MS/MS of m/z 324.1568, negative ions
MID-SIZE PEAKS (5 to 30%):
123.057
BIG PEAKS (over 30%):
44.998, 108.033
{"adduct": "[M+HCOO]-", "formula": "C14H21N3O3", "precursor_ion": "C15H22N3O5-", "smiles": "CCC1(NC(=O)Nc2cccnc2OC)CCOCC1", "instrument": "Orbitrap ID-X", "collision_energy": "NCE 60"}
